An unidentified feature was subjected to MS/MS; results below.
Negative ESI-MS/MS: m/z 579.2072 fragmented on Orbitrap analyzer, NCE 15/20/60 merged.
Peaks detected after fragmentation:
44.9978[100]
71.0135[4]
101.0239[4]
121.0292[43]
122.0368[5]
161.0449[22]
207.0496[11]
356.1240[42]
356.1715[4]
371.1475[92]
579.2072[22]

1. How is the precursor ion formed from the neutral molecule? [M+HCOO]-
2. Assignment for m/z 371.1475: C21H23O6-
3. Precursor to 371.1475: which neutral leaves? C7H12O7
4. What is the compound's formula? C27H34O11
5. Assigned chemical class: Lignan glycosides
6. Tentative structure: C12COC(c3ccc(OC)c(OC)c3)C1COC2c1ccc(OC2OC(CO)C(O)C(O)C2O)c(OC)c1
7. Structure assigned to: Phillyrin
8. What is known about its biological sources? Forsythia suspensa, Phillyrea latifolia, Forsythia koreana, Bupleurum wenchuanense, among others
